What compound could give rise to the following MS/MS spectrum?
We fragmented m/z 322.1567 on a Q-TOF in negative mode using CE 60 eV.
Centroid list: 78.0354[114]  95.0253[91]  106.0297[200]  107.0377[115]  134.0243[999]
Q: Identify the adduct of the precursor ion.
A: [M-H]-
Q: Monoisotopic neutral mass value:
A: 323.1634
Q: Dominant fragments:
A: 134.0243 C7H4NO2-; 107.0377 C6H5NO-; 106.0297 C6H4NO-; 95.0253 C4H3N2O-; 78.0354 C5H4N-
Q: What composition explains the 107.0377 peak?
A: C6H5NO-
Q: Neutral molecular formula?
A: C19H21N3O2
Q: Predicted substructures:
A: amide; benzene ring
Q: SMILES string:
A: O=C(CC1CC2CCC1C2)Nc1ccc(Oc2cnccn2)cc1
